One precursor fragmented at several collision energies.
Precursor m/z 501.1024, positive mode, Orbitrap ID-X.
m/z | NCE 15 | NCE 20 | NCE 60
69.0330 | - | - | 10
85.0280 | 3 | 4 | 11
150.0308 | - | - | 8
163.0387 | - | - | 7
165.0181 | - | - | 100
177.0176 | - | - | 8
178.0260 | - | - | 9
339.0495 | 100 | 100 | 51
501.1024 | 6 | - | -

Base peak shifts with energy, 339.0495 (C18H11O7+) first, then 165.0181 (C8H5O4+) at the top of the ramp.
Precursor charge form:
[M+H]+
MS2 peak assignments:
339.0495 C18H11O7+, 165.0181 C8H5O4+, 85.0280 C4H5O2+, 69.0330 C4H5O+
What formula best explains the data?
C24H20O12
What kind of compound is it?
Phenylpropanoids and polyketides / Coumarins and derivatives
NP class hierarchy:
Shikimates and Phenylpropanoids / Coumarins / Simple coumarins
Connectivity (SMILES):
O=c1ccc2ccc(Oc3cc4cc(O)c(OC5OC(CO)C(O)C(O)C5O)cc4oc3=O)cc2o1
Compound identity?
demethyldaphnoretin-7-O-glucoside
Occurs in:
Daphne oleoides
